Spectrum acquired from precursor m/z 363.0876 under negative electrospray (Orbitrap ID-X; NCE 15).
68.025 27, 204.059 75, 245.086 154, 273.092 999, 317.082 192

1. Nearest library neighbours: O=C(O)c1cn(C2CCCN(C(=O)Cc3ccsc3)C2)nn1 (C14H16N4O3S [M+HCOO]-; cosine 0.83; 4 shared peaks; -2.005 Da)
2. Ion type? [M+HCOO]-
3. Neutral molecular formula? C13H14N6O2S
4. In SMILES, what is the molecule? CCc1cc2c(NCCn3cc(C(=O)O)nn3)ncnc2s1
